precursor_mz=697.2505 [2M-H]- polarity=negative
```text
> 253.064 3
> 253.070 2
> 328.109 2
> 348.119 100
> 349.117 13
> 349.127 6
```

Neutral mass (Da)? 349.1272. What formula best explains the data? C14H21F2N3O3S. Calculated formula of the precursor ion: C28H41F4N6O6S2-. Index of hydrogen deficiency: 5. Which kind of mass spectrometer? Bruker timsTOF Pro 2. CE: 20 eV. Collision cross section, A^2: 245.1.
